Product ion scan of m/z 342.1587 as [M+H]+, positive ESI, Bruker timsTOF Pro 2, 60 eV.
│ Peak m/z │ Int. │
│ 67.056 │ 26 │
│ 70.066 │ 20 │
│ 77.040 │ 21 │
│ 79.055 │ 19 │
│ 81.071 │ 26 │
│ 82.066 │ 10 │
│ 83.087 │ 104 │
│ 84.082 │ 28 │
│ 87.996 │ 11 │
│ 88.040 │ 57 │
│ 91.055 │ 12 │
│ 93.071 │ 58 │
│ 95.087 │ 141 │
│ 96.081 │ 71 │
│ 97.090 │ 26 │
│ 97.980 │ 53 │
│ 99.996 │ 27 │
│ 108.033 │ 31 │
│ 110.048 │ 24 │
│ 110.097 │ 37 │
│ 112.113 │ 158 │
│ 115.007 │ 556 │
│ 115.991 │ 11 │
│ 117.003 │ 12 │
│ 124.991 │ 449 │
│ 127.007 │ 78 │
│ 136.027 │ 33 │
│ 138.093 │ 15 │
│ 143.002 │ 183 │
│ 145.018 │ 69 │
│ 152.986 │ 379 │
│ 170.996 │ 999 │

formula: C16H24ClN3O3
smiles: CC(C)Oc1ncc(Cl)cc1NC(=O)N1CCCC(C)(O)CC1
